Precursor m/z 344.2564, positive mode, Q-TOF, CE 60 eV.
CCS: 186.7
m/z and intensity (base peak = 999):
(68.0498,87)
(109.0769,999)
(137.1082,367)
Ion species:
[M+H]+
Molecular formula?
C18H29N7
Ion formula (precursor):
C18H30N7+
Resolved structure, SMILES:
CCn1nc(C)c(CNCC2CCCN2c2cc(NC)ncn2)c1C
State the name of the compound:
6-[2-({[(1-ethyl-3,5-dimethyl-1H-pyrazol-4-yl)methyl]amino}methyl)pyrrolidin-1-yl]-N-methylpyrimidin-4-amine
